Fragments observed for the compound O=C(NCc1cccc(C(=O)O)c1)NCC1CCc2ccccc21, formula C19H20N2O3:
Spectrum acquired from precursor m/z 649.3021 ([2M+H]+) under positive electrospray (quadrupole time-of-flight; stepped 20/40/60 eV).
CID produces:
>30%: [131.0859 / 325.1553]
5-30%: [129.0701 / 146.0968 / 148.1124 / 307.1443]
<5%: [135.0443 / 160.0399 / 290.1180]
Ion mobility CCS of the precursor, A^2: 243.9
